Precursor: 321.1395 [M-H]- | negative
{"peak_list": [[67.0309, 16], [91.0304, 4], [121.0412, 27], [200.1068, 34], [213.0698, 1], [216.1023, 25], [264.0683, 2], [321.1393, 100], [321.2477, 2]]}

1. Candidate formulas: C15H22N4O2S (+1.3 ppm), C20H19FN2O (-4.2 ppm), C8H22F3N6O2P (-8.1 ppm), C19H24ClFO (-9.9 ppm); 39 CHNOPSFCl formulas within 10 ppm
2. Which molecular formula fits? C15H22N4O2S
3. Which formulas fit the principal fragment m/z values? 91.0304 C5H3N2-; 67.0309 C3H3N2-
4. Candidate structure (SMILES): c1nc(S(=O)(=O)C(C)(C)C)ccc1NCCCn1cccn1
5. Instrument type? Bruker timsTOF Pro 2
6. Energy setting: stepped 20/40/60 eV
7. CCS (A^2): 180.8
